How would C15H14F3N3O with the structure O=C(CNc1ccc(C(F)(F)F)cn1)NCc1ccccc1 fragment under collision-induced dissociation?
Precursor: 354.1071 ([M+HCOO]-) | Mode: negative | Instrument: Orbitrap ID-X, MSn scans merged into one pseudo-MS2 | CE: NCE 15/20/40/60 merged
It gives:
High, >30% | 308.101 155.043
Mid, 5-30% | 175.049 68.996 161.033 44.998 201.028 146.023 128.032 94.010 114.016 134.029
